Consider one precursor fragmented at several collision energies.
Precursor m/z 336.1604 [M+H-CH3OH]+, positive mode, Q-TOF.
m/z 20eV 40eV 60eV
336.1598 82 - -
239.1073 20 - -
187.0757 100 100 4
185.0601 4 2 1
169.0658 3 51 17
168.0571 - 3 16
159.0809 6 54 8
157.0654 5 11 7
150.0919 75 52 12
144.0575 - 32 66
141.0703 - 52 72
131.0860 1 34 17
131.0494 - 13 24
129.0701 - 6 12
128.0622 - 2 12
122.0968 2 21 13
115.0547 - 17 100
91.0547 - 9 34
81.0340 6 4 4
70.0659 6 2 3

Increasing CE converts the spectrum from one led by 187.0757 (C12H11O2+) to one led by 115.0547 (C9H7+).
Question: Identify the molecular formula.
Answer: C22H25NO4
Question: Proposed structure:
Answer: COCc1ccc(C2CCCN2C(=O)C2CC23CCOc2ccccc23)o1
